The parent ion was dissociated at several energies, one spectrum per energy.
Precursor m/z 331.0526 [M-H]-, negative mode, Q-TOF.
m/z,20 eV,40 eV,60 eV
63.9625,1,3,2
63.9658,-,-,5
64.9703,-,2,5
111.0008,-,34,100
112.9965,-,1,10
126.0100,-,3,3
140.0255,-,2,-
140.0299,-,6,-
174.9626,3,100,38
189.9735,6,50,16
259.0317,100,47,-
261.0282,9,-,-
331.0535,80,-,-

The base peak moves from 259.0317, C10H12ClN2O2S-, at the lowest energy to 111.0008, C6H4Cl-, at the highest.
So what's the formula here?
C13H17ClN2O4S
Give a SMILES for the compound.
O=C(O)CCN1CCN(S(=O)(=O)c2ccc(Cl)cc2)CC1
